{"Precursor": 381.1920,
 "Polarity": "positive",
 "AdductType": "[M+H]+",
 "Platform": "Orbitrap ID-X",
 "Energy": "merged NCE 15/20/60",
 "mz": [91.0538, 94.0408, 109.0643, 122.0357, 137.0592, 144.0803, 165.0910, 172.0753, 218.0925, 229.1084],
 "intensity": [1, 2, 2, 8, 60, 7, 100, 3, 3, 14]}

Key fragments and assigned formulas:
229.1084 C12H13N4O+, 165.0910 C10H13O2+, 137.0592 C8H9O2+
MolecularFormula:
C21H24N4O3
What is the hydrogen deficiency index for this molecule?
12
Write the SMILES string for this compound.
CCOc1cc(CNC(=O)c2cn(-c3ccc(C)c(C)c3)nn2)ccc1OC
Title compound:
1-(3,4-dimethylphenyl)-N-(3-ethoxy-4-methoxybenzyl)-1H-1,2,3-triazole-4-carboxamide
